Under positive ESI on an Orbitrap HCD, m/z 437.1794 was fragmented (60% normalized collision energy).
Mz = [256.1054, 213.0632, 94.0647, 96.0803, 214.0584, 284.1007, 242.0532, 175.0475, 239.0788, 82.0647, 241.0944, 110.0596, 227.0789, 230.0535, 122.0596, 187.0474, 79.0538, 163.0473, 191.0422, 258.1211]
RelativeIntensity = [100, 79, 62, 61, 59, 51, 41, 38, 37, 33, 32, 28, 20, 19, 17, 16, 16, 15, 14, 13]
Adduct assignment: [M+H]+. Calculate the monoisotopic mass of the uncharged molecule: 436.1722. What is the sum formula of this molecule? C21H23F3N4O3. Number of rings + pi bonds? 11. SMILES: COc1cccc(NC(=O)N2CCC3CN(c4ccc(C(F)(F)F)cn4)CC32)c1OC.
